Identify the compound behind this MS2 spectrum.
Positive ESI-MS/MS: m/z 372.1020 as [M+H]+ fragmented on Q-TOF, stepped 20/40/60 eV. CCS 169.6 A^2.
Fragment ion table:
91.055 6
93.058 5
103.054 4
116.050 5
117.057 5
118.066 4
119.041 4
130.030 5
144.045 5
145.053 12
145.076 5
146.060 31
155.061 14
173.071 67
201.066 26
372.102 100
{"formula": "C18H17N3O4S", "smiles": "Cn1nc(CC(=O)Nc2ccc(S(C)(=O)=O)cc2)c2ccccc2c1=O"}
